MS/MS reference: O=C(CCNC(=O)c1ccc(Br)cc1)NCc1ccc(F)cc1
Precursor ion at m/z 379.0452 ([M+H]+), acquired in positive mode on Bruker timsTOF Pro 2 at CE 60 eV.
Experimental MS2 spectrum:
83.030/3
109.045/39
154.949/81
182.945/100
